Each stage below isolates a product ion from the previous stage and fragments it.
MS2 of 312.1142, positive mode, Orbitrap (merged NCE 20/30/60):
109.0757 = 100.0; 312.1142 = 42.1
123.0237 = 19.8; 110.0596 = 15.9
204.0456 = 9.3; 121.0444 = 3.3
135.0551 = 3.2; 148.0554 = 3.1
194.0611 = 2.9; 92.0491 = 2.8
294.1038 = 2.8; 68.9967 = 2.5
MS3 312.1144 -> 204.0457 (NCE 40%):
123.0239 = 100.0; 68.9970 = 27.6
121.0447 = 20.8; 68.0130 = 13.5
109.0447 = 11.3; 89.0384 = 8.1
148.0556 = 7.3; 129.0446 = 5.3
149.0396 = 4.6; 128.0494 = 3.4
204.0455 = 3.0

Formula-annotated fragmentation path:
C17H15FN3O2+ -(C6H8N2)-> C11H7FNO2+
Adduct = [M+H]+
Formula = C17H14FN3O2
Smiles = Cc1cccnc1NC(=O)Cc1cc(-c2ccccc2F)on1
